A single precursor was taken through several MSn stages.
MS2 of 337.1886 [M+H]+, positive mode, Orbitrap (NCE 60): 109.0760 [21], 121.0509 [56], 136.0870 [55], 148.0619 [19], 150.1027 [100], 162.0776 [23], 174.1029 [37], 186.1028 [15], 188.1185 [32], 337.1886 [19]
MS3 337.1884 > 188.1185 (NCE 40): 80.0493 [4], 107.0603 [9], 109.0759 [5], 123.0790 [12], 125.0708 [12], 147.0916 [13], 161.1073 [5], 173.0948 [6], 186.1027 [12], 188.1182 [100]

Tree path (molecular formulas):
C17H21N8+ -(C6H7N5)-> C11H14N3+
Q: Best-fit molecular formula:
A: C17H20N8
Q: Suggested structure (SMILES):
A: Cc1cc(C)nc(N2CC3CN(c4ccc5nncn5n4)CC3C2)n1
